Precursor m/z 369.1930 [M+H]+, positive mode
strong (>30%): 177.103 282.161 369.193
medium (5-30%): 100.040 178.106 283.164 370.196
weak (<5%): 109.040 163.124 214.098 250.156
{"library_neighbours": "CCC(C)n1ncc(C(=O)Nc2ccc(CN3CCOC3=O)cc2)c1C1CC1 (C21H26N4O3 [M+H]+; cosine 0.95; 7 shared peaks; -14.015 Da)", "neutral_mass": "368.1848", "candidate_formulas": "C20H24N4O3 (+2.4 ppm), C12H29ClN8OS (-4.4 ppm), C17H34ClO4P (-7.1 ppm), C19H29ClF4 (-10.0 ppm); 58 CHNOPSFCl formulas within 10 ppm", "formula": "C20H24N4O3", "fragments": "282.161 C17H20N3O+, 177.103 C10H13N2O+, 100.040 C4H6NO2+", "groups": "amide; carbamate; benzene ring; pyrazole", "smiles": "Cc1c(C(=O)Nc2ccc(CN3CCOC3=O)cc2)cnn1C1CCCC1", "name": "1-cyclopentyl-5-methyl-N-{4-[(2-oxo-1,3-oxazolidin-3-yl)methyl]phenyl}-1H-pyrazole-4-carboxamide", "instrument": "Bruker timsTOF Pro 2", "collision_energy": "20 eV", "ccs": "184.4"}
